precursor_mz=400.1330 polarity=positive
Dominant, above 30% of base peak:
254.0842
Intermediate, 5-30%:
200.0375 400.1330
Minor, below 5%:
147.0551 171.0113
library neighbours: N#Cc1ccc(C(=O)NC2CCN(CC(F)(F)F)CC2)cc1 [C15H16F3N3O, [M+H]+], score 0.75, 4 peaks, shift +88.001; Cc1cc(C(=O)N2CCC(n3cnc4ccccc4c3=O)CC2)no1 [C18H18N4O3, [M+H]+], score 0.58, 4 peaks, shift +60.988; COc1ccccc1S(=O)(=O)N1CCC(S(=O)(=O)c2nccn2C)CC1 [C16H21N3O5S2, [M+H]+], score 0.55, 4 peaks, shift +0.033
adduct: [M+H]+
candidate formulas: C14H26ClF4NO3S (-0.2 ppm), C20H21N3O4S (+1.1 ppm), C22H23Cl2N3 (-3.0 ppm), C11H26N7O3PS2 (-4.7 ppm); 77 CHNOPSFCl formulas within 5 ppm
formula: C20H21N3O4S
groups: methoxy, sulfonamide, benzene ring, piperidine, pyrimidine
smiles: COc1cccc(S(=O)(=O)N2CCCC(n3cnc4ccccc4c3=O)C2)c1
instrument: Orbitrap ID-X
collision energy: NCE 20%
